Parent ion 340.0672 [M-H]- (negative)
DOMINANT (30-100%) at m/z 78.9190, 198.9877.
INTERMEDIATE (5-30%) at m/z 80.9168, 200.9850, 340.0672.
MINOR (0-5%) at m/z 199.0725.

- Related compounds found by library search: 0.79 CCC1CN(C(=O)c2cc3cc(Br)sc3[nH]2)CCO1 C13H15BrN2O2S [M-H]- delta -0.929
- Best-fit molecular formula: C14H20BrN3O2
- Diagnostic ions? 78.9190 = bromide
- Which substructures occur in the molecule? urea; pyridine; aryl bromide
- Structural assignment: Cc1ncc(NC(=O)NC2(C)CCCOC2)c(C)c1Br
- MS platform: Bruker timsTOF Pro 2
- Collision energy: stepped 20/40/60 eV
- Collision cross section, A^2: 175.8
